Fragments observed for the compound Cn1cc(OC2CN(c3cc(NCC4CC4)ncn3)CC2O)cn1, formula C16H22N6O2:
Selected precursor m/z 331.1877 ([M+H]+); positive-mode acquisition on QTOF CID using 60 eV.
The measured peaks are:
92.050 | 0.07
119.061 | 0.16
123.067 | 0.17
134.072 | 0.04
135.067 | 0.12
136.087 | 0.09
146.072 | 0.04
147.078 | 0.04
148.075 | 0.04
149.082 | 0.04
160.087 | 0.03
161.082 | 0.14
163.098 | 1.00
173.107 | 0.06
175.098 | 0.32
177.114 | 0.07
187.098 | 0.08
189.114 | 0.08
215.130 | 0.04
217.145 | 0.68
